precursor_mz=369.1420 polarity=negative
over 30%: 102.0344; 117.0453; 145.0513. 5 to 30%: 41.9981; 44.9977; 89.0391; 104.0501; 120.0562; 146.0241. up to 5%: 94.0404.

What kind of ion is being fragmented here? [M+HCOO]-
Which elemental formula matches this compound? C15H16N8O
Characteristic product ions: 41.9981 = cyanate
Best-matching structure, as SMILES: C1C(NC(=O)Cn2nnc(-c3ccccc3)n2)CCc2ncnn21
What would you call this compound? 2-(5-phenyl-2H-1,2,3,4-tetrazol-2-yl)-N-{5H,6H,7H,8H-[1,2,4]triazolo[1,5-a]pyridin-6-yl}acetamide
Instrument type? Orbitrap ID-X
CE: NCE 60
